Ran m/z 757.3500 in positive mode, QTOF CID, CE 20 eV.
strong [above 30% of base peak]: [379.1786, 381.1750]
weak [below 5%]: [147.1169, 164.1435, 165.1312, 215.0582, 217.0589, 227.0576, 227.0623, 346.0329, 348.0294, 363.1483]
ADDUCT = [2M+H]+
NEUTRAL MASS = 378.1710
FORMULA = C20H27ClN2O3
FRAGMENTS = 379.1786 C20H28ClN2O3+
SMILES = COc1cc(CNC(=O)N2CC3(CCC3)C2C2CCOCC2)ccc1Cl
NAME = N-[(4-chloro-3-methoxyphenyl)methyl]-1-(oxan-4-yl)-2-azaspiro[3.3]heptane-2-carboxamide
